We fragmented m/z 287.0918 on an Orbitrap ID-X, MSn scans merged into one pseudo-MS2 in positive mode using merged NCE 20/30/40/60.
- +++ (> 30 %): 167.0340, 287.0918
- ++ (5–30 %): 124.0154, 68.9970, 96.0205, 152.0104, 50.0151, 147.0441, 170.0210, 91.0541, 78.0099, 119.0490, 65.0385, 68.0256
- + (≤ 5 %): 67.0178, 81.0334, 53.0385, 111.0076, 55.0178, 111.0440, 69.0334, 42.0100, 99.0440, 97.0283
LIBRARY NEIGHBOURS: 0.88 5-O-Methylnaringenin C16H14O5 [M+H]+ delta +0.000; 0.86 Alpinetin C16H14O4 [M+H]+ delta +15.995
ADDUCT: [M+H]+
NEUTRAL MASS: 286.0841
FORMULA: C16H14O5
FRAGMENTS: 167.0340 C8H7O4+, 152.0104 C7H4O4+, 147.0441 C9H7O2+, 124.0154 C6H4O3+, 119.0490 C8H7O+, 96.0205 C5H4O2+, 91.0541 C7H7+, 78.0099 C5H2O+
SMILES: COc1cc(O)cc(O)c1C(=O)C=Cc1ccc(O)cc1
NAME: Helichrysetin
